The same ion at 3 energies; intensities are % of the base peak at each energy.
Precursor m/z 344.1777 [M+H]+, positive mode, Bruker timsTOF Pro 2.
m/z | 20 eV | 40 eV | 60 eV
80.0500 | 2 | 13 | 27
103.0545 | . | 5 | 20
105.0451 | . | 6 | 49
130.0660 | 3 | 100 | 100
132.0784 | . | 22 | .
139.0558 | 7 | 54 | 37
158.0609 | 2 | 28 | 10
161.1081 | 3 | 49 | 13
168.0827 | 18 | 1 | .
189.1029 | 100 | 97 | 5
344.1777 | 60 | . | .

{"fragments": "168.0827 C9H11FNO+; 139.0558 C8H8FO+; 105.0451 C6H5N2+; 103.0545 C8H7+; 80.0500 C5H6N+", "formula": "C19H22FN3O2", "smiles": "C(NCc1cccc(OC)c1F)C1CC(=O)N(C)C1c1ccncc1"}
